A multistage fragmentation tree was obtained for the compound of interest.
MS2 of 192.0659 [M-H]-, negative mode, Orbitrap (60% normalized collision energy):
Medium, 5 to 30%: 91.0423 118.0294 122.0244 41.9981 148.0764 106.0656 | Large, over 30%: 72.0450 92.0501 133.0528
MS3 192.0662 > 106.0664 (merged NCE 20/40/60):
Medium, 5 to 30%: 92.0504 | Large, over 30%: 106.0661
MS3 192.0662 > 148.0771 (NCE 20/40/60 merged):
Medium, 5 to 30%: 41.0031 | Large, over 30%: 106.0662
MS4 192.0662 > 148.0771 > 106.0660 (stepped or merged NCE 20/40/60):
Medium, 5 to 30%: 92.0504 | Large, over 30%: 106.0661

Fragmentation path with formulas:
C10H10NO3- -(C3H2O3)-> C7H8N-
C10H10NO3- -(CO2)-> C9H10NO- -(C2H2O)-> C7H8N-
Q: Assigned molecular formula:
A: C10H11NO3
Q: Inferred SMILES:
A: CC(=O)N(C)c1ccc(C(=O)O)cc1
